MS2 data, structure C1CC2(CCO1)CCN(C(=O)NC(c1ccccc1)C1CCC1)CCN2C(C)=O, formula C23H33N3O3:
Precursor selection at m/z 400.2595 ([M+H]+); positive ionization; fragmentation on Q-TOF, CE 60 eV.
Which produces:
30-100%: 86.0599 91.0543 | 5-30%: 81.0697 87.0550 99.0557 | 0-5%: 67.0538 79.0540 117.0701
